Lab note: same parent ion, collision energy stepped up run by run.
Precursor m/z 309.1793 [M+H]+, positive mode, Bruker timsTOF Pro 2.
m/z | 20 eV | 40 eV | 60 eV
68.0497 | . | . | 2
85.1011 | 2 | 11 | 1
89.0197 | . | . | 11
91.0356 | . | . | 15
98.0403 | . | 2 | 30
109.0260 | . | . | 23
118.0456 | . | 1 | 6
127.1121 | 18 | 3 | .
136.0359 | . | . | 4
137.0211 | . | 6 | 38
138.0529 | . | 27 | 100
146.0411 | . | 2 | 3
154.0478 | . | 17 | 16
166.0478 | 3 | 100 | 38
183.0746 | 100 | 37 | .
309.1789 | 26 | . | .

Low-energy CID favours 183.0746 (C6H10F3N2O+), whereas high-energy CID favours 138.0529 (C5H7F3N+).
Question: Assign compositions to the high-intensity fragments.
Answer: 183.0746 C6H10F3N2O+, 166.0478 C6H7F3NO+, 154.0478 C5H7F3NO+, 138.0529 C5H7F3N+, 137.0211 C5H4F3O+, 127.1121 C8H15O+, 109.0260 C4H4F3+, 91.0356 C4H5F2+
Question: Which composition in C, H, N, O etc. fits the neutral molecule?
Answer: C14H23F3N2O2
Question: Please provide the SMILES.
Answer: CC(CC(=O)N1CC(C(N)=O)C(C(F)(F)F)C1)C(C)(C)C
